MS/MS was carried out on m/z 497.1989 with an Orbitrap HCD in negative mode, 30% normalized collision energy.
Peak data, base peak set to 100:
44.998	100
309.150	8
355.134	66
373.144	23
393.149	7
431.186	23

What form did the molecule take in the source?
[M+HCOO]-
From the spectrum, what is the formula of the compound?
C24H30F2O6
Precursor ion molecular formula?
C25H31F2O8-
Neutral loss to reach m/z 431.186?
CH3FO2
Structure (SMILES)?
CC1(C)OC2CC3C4CC(F)C5=CC(=O)C=CC5(C)C4(F)C(O)CC3(C)C2(C(=O)CO)O1
Which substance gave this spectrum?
Fluocinolone acetonide
